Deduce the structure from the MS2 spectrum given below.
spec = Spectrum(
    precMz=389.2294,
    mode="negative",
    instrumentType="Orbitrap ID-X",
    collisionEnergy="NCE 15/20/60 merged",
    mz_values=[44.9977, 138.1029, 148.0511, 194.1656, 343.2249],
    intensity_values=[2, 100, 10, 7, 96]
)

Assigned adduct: [M+HCOO]-. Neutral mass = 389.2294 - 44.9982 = 344.2312 Da.
At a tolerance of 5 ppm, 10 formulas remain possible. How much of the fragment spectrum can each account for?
C23H30F2 -1.0 ppm, 1%
C18H36N2S2 -2.3 ppm, 45%
C18H28N6O -3.7 ppm, 100%
C20H31F3O -4.4 ppm, 45%
C10H30ClFN10 -4.5 ppm, 45%
A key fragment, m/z 138.1029, matches C7H12N3- derived from C18H28N6O and has no counterpart in C18H36N2S2.
In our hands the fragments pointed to C18H28N6O: -3.7 ppm, RDBE 8.
Assign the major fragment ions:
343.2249 C18H27N6O-, loss of formic acid from the adduct (CH2O2)
194.1656 C11H20N3-, loss of C8H9N3O3
148.0511 C7H6N3O-, loss of C12H23N3O2
138.1029 C7H12N3-, loss of C12H17N3O3
The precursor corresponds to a C18H28N6O species with structure Cc1nccc(CNC(=O)Nc2cc(C(C)(C)C)nn2C(C)(C)C)n1.
